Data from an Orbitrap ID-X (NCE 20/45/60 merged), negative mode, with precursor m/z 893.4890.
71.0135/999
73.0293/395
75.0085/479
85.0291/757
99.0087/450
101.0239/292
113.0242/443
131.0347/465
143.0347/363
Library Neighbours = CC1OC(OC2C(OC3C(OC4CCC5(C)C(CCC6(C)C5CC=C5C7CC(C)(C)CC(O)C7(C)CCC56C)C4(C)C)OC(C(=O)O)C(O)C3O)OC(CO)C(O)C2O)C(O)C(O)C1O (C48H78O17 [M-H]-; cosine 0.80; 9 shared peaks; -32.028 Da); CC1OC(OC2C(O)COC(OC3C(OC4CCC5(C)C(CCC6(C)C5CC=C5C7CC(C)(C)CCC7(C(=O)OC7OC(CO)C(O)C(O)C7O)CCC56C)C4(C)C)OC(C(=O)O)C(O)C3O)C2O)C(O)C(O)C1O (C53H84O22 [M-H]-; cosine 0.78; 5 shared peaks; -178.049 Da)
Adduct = [M-H]-
Neutral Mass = 894.4977
Formula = C47H74O16
Class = Prenol lipids / Terpene glycosides
Smiles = CC1OC(OC2C(O)C(C(=O)O)OC(OC3CCC4(C)C(CCC5(C)C4C=CC4=C6CC(C)(C)CC(O)C6(C)CCC45C)C3(C)C)C2OC2OCC(O)C(O)C2O)C(O)C(O)C1O
Name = challenge-149
